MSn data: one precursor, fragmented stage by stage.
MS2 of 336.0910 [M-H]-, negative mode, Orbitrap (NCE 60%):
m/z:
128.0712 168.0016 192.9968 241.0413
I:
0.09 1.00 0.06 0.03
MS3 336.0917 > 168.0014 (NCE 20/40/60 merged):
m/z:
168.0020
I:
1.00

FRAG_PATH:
C16H16ClFN3O2- -(C8H12N2O2)-> C8H4ClFN-
1. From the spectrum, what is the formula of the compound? C16H17ClFN3O2
2. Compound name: 1-(3-chloro-5-fluoro-1H-indole-2-carbonyl)-N-methylpiperidine-2-carboxamide
3. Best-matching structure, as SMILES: CNC(=O)C1CCCCN1C(=O)c1[nH]c2ccc(F)cc2c1Cl
